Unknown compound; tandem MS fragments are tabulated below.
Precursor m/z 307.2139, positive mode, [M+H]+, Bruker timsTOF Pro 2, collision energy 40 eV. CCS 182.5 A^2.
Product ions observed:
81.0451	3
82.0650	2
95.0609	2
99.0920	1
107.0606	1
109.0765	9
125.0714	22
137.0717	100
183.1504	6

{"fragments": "183.1504 C10H19N2O+, 137.0717 C7H9N2O+, 125.0714 C6H9N2O+, 109.0765 C6H9N2+", "formula": "C16H26N4O2", "groups": "amide; tertiary amine; piperazine; imidazole", "smiles": "CC(C)(C)C(=O)N1CCN(Cc2cnc3n2CCOC3)CC1"}
